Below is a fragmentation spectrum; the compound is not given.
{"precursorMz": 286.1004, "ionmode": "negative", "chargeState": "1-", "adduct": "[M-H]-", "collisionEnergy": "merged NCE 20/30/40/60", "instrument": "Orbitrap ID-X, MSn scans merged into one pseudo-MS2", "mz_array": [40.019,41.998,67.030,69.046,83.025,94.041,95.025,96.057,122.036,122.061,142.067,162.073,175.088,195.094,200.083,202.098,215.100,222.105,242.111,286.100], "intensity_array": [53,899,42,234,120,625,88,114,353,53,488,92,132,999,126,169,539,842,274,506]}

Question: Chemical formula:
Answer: C12H15F2N3O3
Question: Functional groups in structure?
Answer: carboxylic acid; amide; pyrazole
Question: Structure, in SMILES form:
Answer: c1nn(CC(=O)O)cc1NC(=O)C1CCC(F)(F)CC1
